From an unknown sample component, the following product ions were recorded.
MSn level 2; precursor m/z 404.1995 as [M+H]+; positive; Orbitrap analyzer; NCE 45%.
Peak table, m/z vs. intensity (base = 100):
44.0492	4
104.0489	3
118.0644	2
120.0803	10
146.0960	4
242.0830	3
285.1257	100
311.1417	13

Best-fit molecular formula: C22H22FN7. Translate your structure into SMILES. Cn1ncc2c(N3CCN(c4ccccc4)CC3)nc(Nc3cccc(F)c3)nc21.
